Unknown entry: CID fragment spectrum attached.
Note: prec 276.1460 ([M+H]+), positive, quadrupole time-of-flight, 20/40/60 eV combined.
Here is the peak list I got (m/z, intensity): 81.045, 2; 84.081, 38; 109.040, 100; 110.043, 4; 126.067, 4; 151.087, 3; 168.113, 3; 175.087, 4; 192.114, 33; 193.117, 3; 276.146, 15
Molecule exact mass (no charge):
275.1382
What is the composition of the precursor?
C13H18N5O2+
Annotate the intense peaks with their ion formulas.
192.114 C10H14N3O+, 175.087 C10H11N2O+, 126.067 C5H8N3O+, 109.040 C5H5N2O+, 84.081 C5H10N+
Formula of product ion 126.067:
C5H8N3O+
Which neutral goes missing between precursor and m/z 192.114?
C3H4N2O
What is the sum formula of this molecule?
C13H17N5O2
What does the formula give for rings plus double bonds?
8
Functional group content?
amide; pyrazole
Best-matching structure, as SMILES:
Cc1c[nH]nc1C(=O)NC1CCCC1Oc1cn[nH]c1
